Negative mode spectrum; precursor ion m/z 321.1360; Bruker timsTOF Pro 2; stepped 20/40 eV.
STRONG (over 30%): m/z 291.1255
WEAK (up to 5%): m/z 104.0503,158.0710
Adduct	[M-H]-
Neutral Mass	322.1430
Formula	C18H18N4O2
Fragments	291.1255 C17H15N4O-, 158.0710 C9H8N3-
Neutral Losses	CH2O (formaldehyde) to 291.1255
Rdbe	12
Groups	amide, alcohol, benzene ring
Smiles	Cn1cnc(-c2ccc(C(=O)NC(CO)c3ccccc3)cc2)n1
